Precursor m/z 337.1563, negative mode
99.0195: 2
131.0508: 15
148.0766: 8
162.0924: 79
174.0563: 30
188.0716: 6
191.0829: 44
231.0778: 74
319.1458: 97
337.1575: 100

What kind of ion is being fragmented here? [M-H]-
Which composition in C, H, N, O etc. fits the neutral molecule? C20H22N2O3
Major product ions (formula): 319.1458 C20H19N2O2-, 231.0778 C12H11N2O3-, 191.0829 C10H11N2O2-, 188.0716 C11H10NO2-, 174.0563 C10H8NO2-, 162.0924 C10H12NO-, 148.0766 C9H10NO-, 131.0508 C9H7O-
Assigned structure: O=C(NCC1(O)Cc2ccccc2C1)NC1CCc2c(O)cccc21
Instrument: Bruker timsTOF Pro 2
Energy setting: 20 eV
Collision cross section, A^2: 179.3
